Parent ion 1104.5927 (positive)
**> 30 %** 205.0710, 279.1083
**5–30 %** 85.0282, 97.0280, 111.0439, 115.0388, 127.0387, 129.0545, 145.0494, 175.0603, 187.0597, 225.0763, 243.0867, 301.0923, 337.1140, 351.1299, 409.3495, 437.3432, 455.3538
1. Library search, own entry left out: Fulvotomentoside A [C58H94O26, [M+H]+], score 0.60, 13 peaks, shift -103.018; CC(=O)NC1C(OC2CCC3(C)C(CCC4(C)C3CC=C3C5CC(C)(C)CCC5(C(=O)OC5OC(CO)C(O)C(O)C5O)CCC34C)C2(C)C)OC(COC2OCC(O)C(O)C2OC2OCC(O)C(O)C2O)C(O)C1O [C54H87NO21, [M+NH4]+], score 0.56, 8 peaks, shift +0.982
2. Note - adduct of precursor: [M+NH4]+
3. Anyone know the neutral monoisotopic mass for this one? 1086.5611
4. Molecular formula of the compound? C54H86O22
5. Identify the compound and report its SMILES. CC(=O)OC1C(O)COC(OC2C(C)OC(OC3C(OC4C(OC5CCC6(C)C(CCC7(C)C6CC=C6C8CC(C)(C)CCC8(C(=O)O)CCC67C)C5(C)CO)OC(CO)C(O)C4O)OCC(O)C3O)C(O)C2O)C1O
6. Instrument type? Orbitrap ID-X
7. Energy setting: 20% (normalized)
